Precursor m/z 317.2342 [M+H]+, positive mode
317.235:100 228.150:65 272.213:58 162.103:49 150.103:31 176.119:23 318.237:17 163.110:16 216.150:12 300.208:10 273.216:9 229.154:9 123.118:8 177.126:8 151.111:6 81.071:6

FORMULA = C18H28N4O
FRAGMENTS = 272.213 C17H26N3+, 228.150 C14H18N3+, 162.103 C9H12N3+
SMILES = CC(C)(CC1CCCN(c2ncnc3c2CCCC3)C1)C(N)=O
INSTRUMENT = Bruker timsTOF Pro 2
COLLISION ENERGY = 40 eV
CCS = 176.2
